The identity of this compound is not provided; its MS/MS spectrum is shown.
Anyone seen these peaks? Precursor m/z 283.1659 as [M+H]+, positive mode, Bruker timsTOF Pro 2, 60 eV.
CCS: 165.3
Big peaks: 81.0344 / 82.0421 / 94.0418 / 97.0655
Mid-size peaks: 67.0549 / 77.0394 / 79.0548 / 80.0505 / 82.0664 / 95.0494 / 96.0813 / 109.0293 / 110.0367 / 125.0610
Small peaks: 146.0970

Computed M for [M+H]+: 283.1659 - 1.0073 = 282.1586
18 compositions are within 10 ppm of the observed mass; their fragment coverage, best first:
C14H22N2O4 +2.4 ppm, 100%
C12H19FN6O -6.4 ppm, 96%
C14H23ClN4 -8.9 ppm, 72%
C8H23N6O3P +6.0 ppm, 71%
The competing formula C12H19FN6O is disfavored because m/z 125.0610, explained by C14H22N2O4 as C7H9O2+, is not a subformula ion of it.
Given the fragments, C14H22N2O4 is the most plausible formula (+2.4 ppm; RDBE 5).
Which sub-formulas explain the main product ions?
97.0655 C6H9O+, loss of C8H14N2O3
96.0813 C6H10N+, loss of C8H13NO4
94.0418 C6H6O+, loss of C8H17N2O3
82.0421 C5H6O+, loss of C9H17N2O3
81.0344 C5H5O+, loss of C9H18N2O3
Interpreted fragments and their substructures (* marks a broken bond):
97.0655 *Cc1ccc(C*)o1
94.0418 *Cc1ccc(C*)o1
What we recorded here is 2-(3-hydroxy-1-{[5-(methoxymethyl)furan-2-yl]methyl}piperidin-3-yl)acetamide, with formula C14H22N2O4 and SMILES C(N)(=O)CC1(O)CCCN(Cc2ccc(COC)o2)C1.
